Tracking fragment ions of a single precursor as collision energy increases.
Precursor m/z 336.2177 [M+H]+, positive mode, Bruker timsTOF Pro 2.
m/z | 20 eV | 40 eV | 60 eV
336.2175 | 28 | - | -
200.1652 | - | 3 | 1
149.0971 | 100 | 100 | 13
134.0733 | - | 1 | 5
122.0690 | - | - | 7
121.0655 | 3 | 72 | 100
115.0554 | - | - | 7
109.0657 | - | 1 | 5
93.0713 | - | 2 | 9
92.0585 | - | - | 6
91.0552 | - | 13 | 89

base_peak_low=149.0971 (C10H13O+); base_peak_high=121.0655 (C8H9O+)
- Fragment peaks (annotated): 149.0971 C10H13O+, 121.0655 C8H9O+, 91.0552 C7H7+
- Formula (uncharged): C19H29NO4
- Structural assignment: COCC1CN(C(=O)C(C)(C)c2ccccc2OC)CC(C)(C)O1
- Name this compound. 1-[6-(methoxymethyl)-2,2-dimethylmorpholin-4-yl]-2-(2-methoxyphenyl)-2-methylpropan-1-one
